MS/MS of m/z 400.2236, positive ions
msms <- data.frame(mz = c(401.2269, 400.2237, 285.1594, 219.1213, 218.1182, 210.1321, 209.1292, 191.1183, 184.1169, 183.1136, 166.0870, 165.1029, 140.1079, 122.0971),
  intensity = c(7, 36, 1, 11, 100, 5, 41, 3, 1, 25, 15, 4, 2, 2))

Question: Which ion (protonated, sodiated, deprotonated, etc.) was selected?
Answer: [M+H]+
Question: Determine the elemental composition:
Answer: C22H29N3O4
Question: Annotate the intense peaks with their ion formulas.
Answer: 218.1182 C13H16NO2+; 209.1292 C11H17N2O2+; 183.1136 C9H15N2O2+
Question: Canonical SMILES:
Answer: CC(NC(=O)N1CC2CC3CC2C1C3O)c1ccc(OCC(=O)NC2CC2)cc1
Question: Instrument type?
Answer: Bruker timsTOF Pro 2
Question: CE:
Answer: 20 eV
Question: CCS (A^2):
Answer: 200.2
